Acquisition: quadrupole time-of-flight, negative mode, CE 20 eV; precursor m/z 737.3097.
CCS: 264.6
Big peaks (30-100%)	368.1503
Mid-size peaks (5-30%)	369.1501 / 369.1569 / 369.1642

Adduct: [2M-H]-
Neutral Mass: 369.1576
Formula: C21H23NO5
